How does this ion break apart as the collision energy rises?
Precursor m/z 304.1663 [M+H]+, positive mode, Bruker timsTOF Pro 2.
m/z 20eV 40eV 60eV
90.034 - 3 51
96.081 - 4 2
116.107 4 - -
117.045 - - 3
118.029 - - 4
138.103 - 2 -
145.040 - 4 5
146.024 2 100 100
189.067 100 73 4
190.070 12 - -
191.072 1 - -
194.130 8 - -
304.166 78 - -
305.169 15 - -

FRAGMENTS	189.067 C10H9N2O2+
FORMULA	C16H21N3O3
SMILES	n1c(NCC2CCCCO2)n(CCO)c(=O)c2ccccc12
